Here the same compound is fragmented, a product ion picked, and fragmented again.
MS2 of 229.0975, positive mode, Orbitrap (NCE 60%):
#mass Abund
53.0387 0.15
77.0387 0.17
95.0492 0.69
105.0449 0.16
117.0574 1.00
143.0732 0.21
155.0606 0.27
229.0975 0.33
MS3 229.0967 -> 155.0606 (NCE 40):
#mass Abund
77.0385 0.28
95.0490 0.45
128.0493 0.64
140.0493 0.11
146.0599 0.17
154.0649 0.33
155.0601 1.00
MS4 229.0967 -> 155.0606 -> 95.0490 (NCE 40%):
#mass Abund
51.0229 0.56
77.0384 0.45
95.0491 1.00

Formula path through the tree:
C13H13N2O2+ -(C3H6O2)-> C10H7N2+
Question: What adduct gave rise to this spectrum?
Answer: [M+H]+
Question: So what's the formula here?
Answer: C13H12N2O2
Question: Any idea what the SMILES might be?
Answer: O=C(O)c1nn(-c2ccccc2)c2c1CCC2
